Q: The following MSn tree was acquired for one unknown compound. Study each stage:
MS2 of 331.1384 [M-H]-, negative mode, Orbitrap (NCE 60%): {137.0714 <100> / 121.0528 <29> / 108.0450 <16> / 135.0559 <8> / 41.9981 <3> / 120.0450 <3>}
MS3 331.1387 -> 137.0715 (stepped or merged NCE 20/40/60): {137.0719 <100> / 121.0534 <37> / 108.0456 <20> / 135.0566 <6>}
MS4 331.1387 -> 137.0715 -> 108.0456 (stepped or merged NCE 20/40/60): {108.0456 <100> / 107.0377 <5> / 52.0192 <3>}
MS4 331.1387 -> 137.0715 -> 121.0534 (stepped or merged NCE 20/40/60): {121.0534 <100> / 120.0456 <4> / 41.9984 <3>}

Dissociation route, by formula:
C14H18F3N4O2- -(C7H9F3N2O)-> C7H9N2O- -(CH3N)-> C6H6NO-
C14H18F3N4O2- -(C7H9F3N2O)-> C7H9N2O- -(H2N)-> C7H7NO-
FORMULA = C14H19F3N4O2
SMILES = [nH]1cc(C)cc(CNC(=O)NC2CCN(CC(F)(F)F)C2)c1=O
